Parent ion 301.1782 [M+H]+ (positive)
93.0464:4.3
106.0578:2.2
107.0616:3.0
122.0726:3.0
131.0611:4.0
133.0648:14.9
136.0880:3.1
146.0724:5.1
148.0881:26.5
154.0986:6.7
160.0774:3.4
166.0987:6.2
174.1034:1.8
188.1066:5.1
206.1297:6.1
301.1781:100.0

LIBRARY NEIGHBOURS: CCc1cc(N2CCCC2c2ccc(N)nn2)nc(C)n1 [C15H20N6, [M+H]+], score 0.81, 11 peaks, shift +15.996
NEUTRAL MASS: 300.1699
FORMULA: C15H20N6O
FRAGMENTS: 166.0987 C8H12N3O+, 154.0986 C7H12N3O+, 148.0881 C8H10N3+
SMILES: COCc1nc(C)cc(N2CCCC2c2ccc(N)nn2)n1
INSTRUMENT: Bruker timsTOF Pro 2
COLLISION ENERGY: 20/40/60 eV combined
